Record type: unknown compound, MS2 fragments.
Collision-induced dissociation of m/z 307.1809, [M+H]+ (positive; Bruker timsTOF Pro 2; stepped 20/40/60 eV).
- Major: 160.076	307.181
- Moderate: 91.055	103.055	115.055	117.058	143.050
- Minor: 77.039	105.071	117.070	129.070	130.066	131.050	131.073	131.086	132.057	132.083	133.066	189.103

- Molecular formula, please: C20H22N2O
- Connectivity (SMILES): O=C(c1cccc2c1CNCC2)N1CCC(c2ccccc2)C1
- Compound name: 8-(3-phenylpyrrolidine-1-carbonyl)-1,2,3,4-tetrahydroisoquinoline
